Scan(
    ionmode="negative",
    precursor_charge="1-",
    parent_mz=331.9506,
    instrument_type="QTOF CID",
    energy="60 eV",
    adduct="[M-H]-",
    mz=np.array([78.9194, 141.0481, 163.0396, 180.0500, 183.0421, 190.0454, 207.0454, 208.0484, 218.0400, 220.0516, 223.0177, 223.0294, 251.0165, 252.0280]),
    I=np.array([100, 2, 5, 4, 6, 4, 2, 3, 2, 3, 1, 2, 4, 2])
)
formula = C13H8BrN3OS
smiles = O=c1[nH]c(C=Cc2cc(Br)cs2)nc2cnccc12
name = 2-[2-(4-bromothiophen-2-yl)ethenyl]-3H,4H-pyrido[3,4-d]pyrimidin-4-one
